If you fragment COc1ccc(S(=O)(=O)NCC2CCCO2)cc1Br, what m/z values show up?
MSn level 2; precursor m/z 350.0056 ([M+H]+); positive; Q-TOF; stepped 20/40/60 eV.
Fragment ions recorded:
{"peaks": [[84.081, 100], [78.047, 76], [248.922, 51], [154.950, 41], [184.960, 39], [169.937, 33]]}
CCS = 168.7
